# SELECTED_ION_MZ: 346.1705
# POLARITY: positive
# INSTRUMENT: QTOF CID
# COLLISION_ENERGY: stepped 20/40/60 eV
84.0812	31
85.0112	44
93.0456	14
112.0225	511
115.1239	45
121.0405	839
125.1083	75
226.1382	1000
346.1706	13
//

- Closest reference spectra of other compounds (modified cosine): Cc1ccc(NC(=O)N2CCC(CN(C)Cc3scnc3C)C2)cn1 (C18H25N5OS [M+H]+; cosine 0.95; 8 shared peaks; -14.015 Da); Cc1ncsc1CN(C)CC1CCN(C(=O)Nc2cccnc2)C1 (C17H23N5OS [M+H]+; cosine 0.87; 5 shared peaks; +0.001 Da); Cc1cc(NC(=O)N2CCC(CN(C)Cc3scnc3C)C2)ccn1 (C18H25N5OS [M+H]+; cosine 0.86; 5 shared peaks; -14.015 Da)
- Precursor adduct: [M+H]+
- Neutral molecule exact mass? 345.1623
- State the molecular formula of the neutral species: C17H23N5OS
- Formula, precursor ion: C17H24N5OS+
- SMILES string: CN(Cc1scnc1C)CC1CCN(C(=O)Nc2ccncc2)C1
